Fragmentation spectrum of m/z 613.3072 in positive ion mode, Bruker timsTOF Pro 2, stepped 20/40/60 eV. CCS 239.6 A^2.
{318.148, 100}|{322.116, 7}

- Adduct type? [2M+Na]+
- Chemical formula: C16H22FNO3
